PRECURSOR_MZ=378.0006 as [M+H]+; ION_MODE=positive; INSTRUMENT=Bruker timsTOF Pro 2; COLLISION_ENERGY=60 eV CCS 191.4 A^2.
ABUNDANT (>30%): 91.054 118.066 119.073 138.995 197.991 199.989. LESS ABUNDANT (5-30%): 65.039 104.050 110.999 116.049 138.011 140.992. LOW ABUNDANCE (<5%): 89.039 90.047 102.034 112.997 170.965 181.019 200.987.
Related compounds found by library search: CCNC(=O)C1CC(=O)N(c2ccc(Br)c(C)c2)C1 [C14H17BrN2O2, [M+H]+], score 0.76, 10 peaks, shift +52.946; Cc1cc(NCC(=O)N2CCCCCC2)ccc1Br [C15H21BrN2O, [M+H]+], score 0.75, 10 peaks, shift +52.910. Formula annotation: C16H13BrClN3O. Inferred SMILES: Cc1ccc(NCc2nnc(-c3ccccc3Cl)o2)c(Br)c1.
